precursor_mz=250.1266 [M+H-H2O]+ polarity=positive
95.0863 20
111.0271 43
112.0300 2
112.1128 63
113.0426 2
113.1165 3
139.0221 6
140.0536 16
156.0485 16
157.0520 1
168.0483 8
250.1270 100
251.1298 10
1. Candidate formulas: C7H21N7S2 (-0.4 ppm), C14H21NO2S (+2.2 ppm), C9H22ClN5S (+5.4 ppm), C11H19F2NO4 (+6.3 ppm), C7H18FN7OS (+8.0 ppm); 10 CHNOPSFCl formulas within 10 ppm
2. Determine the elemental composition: C14H21NO2S
3. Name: N-[(1-hydroxycyclohexyl)methyl]-2-(thiophen-2-yl)propanamide
4. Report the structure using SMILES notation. CC(C(=O)NCC1(O)CCCCC1)c1cccs1
5. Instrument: Bruker timsTOF Pro 2
6. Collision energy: 20 eV
7. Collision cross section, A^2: 156.4
